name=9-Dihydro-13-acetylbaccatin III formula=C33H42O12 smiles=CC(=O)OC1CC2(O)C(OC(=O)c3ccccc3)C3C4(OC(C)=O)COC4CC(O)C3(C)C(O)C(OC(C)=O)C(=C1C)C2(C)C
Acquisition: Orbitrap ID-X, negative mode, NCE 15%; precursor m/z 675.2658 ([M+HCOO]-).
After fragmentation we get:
mass_to_charge: [121.0289,587.2483,629.2541]
height: [48,100,8]
assignment: ["C7H5O2-","C31H39O11-",null]
